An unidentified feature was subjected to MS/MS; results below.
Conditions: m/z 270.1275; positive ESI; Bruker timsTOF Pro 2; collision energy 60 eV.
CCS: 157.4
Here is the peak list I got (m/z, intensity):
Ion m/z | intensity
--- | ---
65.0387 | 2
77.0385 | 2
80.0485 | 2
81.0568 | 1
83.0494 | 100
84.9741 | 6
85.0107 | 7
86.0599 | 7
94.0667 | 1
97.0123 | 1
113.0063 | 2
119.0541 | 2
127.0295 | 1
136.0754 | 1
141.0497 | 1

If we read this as [M+H]+, the neutral should be 270.1275 - 1.0073 = 269.1202 Da.
Considering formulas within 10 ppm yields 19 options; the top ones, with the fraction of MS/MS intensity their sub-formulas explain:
C12H19N3O2S +1.6 ppm, 99%
C9H20FN3O3S -2.7 ppm, 90%
C7H20ClN7S +4.8 ppm, 92%
C14H17F2NO2 -9.3 ppm, 94%
Fragment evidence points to C12H19N3O2S; deviation +1.6 ppm, 5 rings plus double bonds.
Peak-by-peak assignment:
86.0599 C4H8NO+, loss of C8H12N2OS
83.0494 C5H7O+, loss of C7H13N3OS
Output: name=N,4-diethyl-N-[(oxolan-3-yl)methyl]-1,2,3-thiadiazole-5-carboxamide; formula=C12H19N3O2S; smiles=CCc1nnsc1C(=O)N(CC)CC1CCOC1
FYI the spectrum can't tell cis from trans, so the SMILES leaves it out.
